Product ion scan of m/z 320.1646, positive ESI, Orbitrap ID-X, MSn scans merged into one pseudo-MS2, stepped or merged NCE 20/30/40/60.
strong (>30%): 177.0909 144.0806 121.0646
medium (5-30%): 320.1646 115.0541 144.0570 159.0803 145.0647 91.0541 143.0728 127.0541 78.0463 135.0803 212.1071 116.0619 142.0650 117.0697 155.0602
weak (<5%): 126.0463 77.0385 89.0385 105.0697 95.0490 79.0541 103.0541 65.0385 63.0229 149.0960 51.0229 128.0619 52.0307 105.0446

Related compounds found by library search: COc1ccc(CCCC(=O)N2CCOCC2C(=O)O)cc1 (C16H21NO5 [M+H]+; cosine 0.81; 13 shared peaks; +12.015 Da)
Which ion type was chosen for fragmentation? [M+H]+
Give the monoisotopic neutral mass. 319.1572
Predicted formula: C21H21NO2
Label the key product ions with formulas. 177.0909 C11H13O2+, 144.0806 C10H10N+, 144.0570 C10H8O+, 121.0646 C8H9O+, 115.0541 C9H7+
Detected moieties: amide; methoxy; benzene ring
Can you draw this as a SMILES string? COc1ccc(CCCC(=O)Nc2ccc3ccccc3c2)cc1
Identify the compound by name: 4-(4-methoxyphenyl)-N-(naphthalen-2-yl)butanamide
